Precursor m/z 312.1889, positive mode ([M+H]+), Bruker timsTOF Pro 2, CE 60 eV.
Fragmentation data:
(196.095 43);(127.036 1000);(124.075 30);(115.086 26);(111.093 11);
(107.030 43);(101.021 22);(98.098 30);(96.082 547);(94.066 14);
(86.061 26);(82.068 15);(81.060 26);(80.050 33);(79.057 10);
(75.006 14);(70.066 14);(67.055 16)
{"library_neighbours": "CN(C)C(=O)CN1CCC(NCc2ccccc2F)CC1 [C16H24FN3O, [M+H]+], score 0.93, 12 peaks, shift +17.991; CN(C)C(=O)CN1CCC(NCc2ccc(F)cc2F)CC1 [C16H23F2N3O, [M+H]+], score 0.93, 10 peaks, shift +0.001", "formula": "C16H23F2N3O", "fragments": "127.036 C7H5F2+, 107.030 C7H4F+, 96.082 C6H10N+", "groups": "amide, secondary amine, tertiary amine, benzene ring, piperidine, aryl fluoride", "smiles": "CN(C)C(=O)CN1CCC(NCc2cc(F)ccc2F)CC1"}
